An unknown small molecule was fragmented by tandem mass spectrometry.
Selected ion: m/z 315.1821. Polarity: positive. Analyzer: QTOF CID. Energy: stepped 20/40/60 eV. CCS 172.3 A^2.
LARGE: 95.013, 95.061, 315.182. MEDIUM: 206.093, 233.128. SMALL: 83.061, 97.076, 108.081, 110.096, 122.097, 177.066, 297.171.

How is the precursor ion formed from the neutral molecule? [M+H]+
Formula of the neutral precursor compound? C17H22N4O2
Please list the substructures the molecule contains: amide; secondary amine; piperidine; furan; imidazole
Compound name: N-{6-azaspiro[2.5]octan-1-yl}-N-[(1-methyl-1H-imidazol-2-yl)methyl]furan-3-carboxamide
Canonical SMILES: Cn1ccnc1CN(C(=O)c1ccoc1)C1CC12CCNCC2
